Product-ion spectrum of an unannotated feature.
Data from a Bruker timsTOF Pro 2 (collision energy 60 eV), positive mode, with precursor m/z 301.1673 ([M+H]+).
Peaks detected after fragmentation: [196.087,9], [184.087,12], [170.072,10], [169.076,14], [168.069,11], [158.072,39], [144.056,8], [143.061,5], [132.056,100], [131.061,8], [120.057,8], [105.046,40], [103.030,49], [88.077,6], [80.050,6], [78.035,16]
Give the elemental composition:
C16H20N4O2
Which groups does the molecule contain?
amide, aniline nitrogen, nitrile, pyridine, piperidine, morpholine
In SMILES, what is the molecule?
N#Cc1cccnc1N1CCC(C(=O)N2CCOCC2)CC1
